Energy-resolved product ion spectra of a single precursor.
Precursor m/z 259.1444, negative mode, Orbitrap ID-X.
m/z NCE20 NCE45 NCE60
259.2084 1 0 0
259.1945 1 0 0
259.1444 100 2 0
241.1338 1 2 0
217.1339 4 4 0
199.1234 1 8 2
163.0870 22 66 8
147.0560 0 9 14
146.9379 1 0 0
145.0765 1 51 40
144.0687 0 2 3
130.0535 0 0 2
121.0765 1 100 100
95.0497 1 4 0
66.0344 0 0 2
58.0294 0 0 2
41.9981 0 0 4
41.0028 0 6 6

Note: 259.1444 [C15H19N2O2-] is the top peak at low CE, replaced by 121.0765 [C7H9N2-] once the energy is high.
1. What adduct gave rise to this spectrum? [M-H]-
2. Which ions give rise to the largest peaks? 163.0870 C9H11N2O-; 147.0560 C8H7N2O-; 145.0765 C9H9N2-; 121.0765 C7H9N2-
3. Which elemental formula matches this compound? C15H20N2O2
4. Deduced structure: CC(=O)Nc1cccc(NC(=O)C2CC2(C)C)c1C
